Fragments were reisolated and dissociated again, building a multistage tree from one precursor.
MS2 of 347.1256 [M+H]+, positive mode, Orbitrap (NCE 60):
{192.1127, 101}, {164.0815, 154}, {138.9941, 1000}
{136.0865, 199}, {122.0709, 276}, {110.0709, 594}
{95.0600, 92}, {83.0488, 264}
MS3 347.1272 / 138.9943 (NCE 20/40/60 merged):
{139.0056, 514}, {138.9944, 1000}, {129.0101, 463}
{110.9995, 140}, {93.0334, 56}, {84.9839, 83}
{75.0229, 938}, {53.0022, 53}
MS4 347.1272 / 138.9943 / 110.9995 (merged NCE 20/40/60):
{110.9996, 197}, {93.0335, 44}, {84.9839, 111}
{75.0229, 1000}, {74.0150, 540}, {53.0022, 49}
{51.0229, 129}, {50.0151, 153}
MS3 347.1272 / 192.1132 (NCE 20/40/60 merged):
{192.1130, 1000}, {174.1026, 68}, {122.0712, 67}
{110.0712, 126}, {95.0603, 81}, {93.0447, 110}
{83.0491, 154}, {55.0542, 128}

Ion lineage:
C17H20ClN4O2+, minus C10H16N4O gives C7H4ClO+, minus CO gives C6H4Cl+
C17H20ClN4O2+, minus C7H6ClNO gives C10H14N3O+
FORMULA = C17H19ClN4O2
SMILES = Cc1nccc(NC2COCCC2NC(=O)c2ccc(Cl)cc2)n1
